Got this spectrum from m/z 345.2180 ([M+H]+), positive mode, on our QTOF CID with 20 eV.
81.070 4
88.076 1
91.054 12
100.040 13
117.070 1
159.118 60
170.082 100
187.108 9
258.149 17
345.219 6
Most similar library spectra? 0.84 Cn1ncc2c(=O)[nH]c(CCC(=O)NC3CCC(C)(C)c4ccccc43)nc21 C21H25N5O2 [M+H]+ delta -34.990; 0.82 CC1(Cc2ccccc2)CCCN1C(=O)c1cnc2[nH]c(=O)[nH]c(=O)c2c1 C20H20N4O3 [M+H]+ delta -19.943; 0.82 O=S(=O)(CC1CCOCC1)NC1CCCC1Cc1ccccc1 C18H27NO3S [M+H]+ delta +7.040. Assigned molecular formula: C20H28N2O3. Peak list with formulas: 258.149 C16H20NO2+; 170.082 C8H12NO3+; 159.118 C12H15+; 100.040 C4H6NO2+; 91.054 C7H7+. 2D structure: O=C(CCC(=O)N1CCOCC1)NC(c1ccccc1)C1CCCC1. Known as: N-[cyclopentyl(phenyl)methyl]-4-(morpholin-4-yl)-4-oxobutanamide.
